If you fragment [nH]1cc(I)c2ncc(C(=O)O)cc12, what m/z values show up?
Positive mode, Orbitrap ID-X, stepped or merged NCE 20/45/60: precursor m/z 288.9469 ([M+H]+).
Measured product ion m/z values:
strong (>30%): 162.042 288.947
medium (5-30%): 118.052 134.047 145.039
weak (<5%): 91.042 106.052 260.952
